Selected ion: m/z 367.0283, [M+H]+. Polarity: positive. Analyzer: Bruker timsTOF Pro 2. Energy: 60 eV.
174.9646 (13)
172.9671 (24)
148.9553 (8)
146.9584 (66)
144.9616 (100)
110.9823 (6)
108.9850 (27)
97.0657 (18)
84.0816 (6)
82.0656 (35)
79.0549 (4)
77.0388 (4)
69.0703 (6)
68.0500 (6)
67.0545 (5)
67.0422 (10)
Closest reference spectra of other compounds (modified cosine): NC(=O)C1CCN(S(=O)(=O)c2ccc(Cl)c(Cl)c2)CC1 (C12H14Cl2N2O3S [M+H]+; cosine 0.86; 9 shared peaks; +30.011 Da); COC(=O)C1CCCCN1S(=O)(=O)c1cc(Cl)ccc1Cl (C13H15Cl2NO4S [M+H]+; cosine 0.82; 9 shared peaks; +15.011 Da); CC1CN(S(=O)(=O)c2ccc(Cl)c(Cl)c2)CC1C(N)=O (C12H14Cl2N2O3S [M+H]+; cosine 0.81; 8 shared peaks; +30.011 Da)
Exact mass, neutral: 366.0208
Formulas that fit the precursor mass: C20H6N4O2S (-0.3 ppm), C13H16Cl2N2O4S (+0.7 ppm), C9H17ClFN2O6PS (-2.0 ppm), C12H10F4N4OS2 (-6.0 ppm), C10H16ClFO9S (+6.2 ppm); 174 CHNOPSFCl formulas within 10 ppm
What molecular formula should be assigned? C13H16Cl2N2O4S
Characteristic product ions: 77.0388 = phenyl
SMILES: Clc1ccc(Cl)cc1S(=O)(=O)NCC1(C(N)=O)CCOCC1
